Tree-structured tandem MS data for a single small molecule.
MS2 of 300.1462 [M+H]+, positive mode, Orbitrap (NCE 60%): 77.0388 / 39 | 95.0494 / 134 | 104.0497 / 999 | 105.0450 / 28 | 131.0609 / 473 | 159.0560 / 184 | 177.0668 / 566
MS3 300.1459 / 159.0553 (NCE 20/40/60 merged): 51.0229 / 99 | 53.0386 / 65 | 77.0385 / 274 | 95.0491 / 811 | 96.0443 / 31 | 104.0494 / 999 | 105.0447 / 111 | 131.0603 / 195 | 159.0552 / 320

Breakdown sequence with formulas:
C15H18N5O2+, minus C6H11N3O gives C9H7N2O+
Assigned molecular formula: C15H17N5O2
SMILES: CCc1noc(CN(C)C(=O)c2cc(C)cc3cn[nH]c23)n1
